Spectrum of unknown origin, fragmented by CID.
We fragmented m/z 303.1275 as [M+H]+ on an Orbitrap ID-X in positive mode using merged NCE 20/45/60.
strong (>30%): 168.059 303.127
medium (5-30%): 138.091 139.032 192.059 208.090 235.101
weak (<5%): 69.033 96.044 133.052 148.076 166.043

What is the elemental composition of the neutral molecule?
C15H18N4OS
Enter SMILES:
CSc1nc(C)cc(N2CC(COc3cccnc3)C2)n1
